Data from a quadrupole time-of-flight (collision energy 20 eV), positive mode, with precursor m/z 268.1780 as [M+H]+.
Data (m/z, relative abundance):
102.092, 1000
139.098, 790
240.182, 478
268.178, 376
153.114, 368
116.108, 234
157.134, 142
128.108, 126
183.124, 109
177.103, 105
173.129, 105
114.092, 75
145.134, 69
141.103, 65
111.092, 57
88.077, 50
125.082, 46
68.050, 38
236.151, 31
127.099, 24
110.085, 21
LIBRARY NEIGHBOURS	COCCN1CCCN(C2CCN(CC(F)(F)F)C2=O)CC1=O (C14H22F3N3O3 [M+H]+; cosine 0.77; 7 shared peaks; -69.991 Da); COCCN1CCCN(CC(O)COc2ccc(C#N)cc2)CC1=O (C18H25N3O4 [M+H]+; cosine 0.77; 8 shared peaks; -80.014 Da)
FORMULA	C12H21N5O2
SMILES	COCCN1CCCN(Cc2cn(C)nn2)CC1=O
